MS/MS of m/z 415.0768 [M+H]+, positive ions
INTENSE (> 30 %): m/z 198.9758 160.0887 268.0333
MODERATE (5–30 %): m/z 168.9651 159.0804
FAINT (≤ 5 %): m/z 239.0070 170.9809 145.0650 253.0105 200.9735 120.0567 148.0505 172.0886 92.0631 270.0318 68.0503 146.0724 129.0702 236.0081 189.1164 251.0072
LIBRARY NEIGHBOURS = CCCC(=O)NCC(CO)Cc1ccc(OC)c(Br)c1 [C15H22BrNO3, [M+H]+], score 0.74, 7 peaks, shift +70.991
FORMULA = C19H19BrN4O2
FRAGMENTS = 268.0333 C12H15BrNO+, 239.0070 C11H12BrO+, 198.9758 C8H8BrO+, 170.9809 C7H8Br+, 168.9651 C7H6Br+, 159.0804 C11H11O+, 145.0650 C10H9O+
SMILES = COc1ccc(Br)cc1C1CCCN1Cc1nc(-c2ccccn2)no1
INSTRUMENT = Bruker timsTOF Pro 2
COLLISION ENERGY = 40 eV
CCS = 188.9
